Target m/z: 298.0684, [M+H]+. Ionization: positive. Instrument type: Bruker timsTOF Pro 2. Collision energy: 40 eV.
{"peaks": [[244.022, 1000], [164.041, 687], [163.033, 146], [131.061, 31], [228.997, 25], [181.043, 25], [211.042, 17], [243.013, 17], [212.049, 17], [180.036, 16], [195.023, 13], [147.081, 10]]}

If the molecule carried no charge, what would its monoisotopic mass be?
297.0606
Parent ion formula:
C12H16N3O2S2+
Fragment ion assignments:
244.022 C8H10N3O2S2+, 164.041 C8H8N2S+, 163.033 C8H7N2S+
What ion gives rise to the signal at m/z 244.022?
C8H10N3O2S2+
The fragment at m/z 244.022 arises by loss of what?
C4H6
Predicted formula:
C12H15N3O2S2
Anyone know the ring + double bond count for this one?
7
Functional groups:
sulfonamide; thioether; benzene ring; imidazole
Putative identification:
2-[(cyclopropylmethyl)sulfanyl]-1-methyl-1H-1,3-benzodiazole-5-sulfonamide
Which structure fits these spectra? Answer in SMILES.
Cn1c(SCC2CC2)nc2cc(S(N)(=O)=O)ccc21
